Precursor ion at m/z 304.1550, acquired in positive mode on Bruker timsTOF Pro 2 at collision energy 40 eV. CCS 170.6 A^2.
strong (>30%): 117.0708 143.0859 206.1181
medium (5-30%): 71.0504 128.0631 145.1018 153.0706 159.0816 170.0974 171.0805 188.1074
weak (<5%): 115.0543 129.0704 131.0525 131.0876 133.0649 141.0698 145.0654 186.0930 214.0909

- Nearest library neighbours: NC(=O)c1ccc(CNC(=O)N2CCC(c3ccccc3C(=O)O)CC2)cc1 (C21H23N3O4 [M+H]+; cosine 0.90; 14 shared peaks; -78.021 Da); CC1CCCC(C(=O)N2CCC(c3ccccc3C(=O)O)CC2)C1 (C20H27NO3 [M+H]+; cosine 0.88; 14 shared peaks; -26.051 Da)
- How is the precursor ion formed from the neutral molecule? [M+H]+
- Which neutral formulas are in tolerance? C10H21N7O2S (-0.1 ppm), C10H18F5N5 (-1.7 ppm), C17H21NO4 (+2.2 ppm), C18H22FNS (+6.7 ppm), C14H25NO4S (-8.9 ppm); 23 CHNOPSFCl formulas within 10 ppm
- Neutral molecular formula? C17H21NO4
- Structure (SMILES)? N1(C(=O)C2CCCO2)CCC(c2ccccc2C(=O)O)CC1
